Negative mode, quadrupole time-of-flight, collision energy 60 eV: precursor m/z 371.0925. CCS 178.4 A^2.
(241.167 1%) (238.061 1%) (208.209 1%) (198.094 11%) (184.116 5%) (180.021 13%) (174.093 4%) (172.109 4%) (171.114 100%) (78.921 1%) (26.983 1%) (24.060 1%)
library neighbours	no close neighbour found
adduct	[M-H]-
neutral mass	372.1007
formula	C17H22Cl2N2O3
smiles	CC(C(=O)N1CCC(N(C)CC(=O)O)CC1)c1c(Cl)cccc1Cl
name	2-({1-[2-(2,6-dichlorophenyl)propanoyl]piperidin-4-yl}(methyl)amino)acetic acid
